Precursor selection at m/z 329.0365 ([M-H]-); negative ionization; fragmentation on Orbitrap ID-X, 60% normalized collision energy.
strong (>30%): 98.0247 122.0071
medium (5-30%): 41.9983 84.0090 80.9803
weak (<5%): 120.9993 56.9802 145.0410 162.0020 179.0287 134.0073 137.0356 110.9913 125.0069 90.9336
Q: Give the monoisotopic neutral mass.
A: 330.0441
Q: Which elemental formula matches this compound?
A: C13H15ClN2O4S
Q: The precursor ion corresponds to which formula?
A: C13H14ClN2O4S-
Q: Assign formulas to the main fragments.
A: 122.0071 C6H4NS-, 98.0247 C4H4NO2-, 84.0090 C3H2NO2-, 80.9803 C4HS-, 41.9983 CNO-
Q: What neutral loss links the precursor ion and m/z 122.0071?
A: C7H10ClNO4
Q: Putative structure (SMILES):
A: COC(CNC(=O)CN1C(=O)CCC1=O)c1ccc(Cl)s1
